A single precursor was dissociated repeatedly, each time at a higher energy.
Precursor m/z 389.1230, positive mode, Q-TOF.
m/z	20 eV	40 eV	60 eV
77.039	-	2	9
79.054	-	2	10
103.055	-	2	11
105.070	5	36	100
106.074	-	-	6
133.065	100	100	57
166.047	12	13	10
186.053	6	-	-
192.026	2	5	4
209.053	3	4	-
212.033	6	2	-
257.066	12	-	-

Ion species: [M+H]+. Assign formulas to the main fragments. 257.066 C10H8F3N4O+; 105.070 C8H9+; 79.054 C6H7+. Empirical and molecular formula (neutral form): C19H15F3N4O2. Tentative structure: O=C(NC1CCOc2ccccc21)c1cn(-c2ccccc2C(F)(F)F)nn1.
